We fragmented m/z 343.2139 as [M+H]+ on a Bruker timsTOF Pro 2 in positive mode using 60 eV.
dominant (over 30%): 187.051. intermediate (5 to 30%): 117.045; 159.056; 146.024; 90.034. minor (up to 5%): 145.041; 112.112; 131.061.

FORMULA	C19H26N4O2
SMILES	Cc1nc(-c2ccc(C(=O)NCCCN3CCCC(C)C3)cc2)no1
